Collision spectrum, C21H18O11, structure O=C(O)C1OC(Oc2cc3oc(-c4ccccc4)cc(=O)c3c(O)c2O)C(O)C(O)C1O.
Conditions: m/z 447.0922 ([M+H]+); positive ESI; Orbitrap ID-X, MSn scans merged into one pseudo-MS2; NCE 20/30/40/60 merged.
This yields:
(271.060, 100%) C15H11O5+ / (253.049, 13%) C15H9O4+ / (225.055, 2%) C14H9O3+ /
(179.049, 2%) / (169.013, 9%) / (141.070, 3%) /
(141.018, 2%) C6H5O4+ / (123.008, 65%) C6H3O3+ / (105.033, 6%) /
(103.054, 16%) / (95.013, 17%) C5H3O2+ / (68.997, 3%) C3HO2+
